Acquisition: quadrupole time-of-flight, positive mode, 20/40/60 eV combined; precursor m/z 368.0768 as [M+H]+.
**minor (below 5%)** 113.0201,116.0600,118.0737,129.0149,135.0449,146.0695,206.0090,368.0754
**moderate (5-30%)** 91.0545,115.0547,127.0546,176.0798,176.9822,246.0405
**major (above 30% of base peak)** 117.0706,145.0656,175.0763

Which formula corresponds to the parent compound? C17H15F2NO4S
Can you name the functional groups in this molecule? sulfonamide, benzene ring, pyrrolidine, aryl fluoride
Structure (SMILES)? O=S(=O)(c1ccc(F)cc1F)N1CCCC1c1ccc2c(c1)OCO2
Best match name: 2-(1,3-dioxaindan-5-yl)-1-(2,4-difluorobenzenesulfonyl)pyrrolidine
